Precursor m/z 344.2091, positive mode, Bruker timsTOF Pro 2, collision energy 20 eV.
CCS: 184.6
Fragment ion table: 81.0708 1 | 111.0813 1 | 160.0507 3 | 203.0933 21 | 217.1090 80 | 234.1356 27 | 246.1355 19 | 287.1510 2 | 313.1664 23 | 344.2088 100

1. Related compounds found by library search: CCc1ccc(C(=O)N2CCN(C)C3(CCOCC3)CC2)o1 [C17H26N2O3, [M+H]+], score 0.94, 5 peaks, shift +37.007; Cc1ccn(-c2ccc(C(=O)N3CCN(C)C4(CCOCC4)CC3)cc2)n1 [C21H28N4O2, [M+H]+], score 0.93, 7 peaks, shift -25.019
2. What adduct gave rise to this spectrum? [M+H]+
3. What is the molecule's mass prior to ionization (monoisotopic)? 343.2008
4. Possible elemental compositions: C15H26FN5O3 (-0.4 ppm), C18H25N5O2 (+2.9 ppm), C15H29ClF3N3 (+4.7 ppm); 27 CHNOPSFCl formulas within 10 ppm
5. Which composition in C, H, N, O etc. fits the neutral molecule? C18H25N5O2
6. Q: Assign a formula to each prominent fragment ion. 313.1664 C17H21N4O2+; 246.1355 C12H16N5O+; 234.1356 C11H16N5O+; 217.1090 C11H13N4O+; 203.0933 C10H11N4O+
7. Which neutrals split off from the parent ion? CH5N (methylamine) to 313.1664
8. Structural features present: amide, tertiary amine, pyridine, pyrazole
9. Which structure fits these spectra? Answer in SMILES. C1COCCC12CCN(C(=O)c1cnc3n[nH]c(C)c3c1)CCN2C
10. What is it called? 7-methyl-10-{3-methyl-2H-pyrazolo[3,4-b]pyridine-5-carbonyl}-3-oxa-7,10-diazaspiro[5.6]dodecane
